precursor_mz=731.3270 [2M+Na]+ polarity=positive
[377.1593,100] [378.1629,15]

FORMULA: C19H22N4O3
FRAGMENTS: 377.1593 C19H22N4NaO3+
INSTRUMENT: Bruker timsTOF Pro 2
COLLISION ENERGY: 20 eV
CCS: 257.9
